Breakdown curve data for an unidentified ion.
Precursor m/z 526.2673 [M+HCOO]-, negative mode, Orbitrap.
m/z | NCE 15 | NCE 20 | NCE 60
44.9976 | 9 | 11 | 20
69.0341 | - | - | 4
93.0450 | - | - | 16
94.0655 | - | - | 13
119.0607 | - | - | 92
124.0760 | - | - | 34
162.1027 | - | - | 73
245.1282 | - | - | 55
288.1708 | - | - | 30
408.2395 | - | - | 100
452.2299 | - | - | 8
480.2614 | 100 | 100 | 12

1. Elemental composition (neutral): C26H35N5O4
2. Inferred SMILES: CCOC(=O)c1[nH]c(C)c(C(=O)N2CCC(CC(=O)N3CCN(c4ccccn4)CC3)CC2)c1C
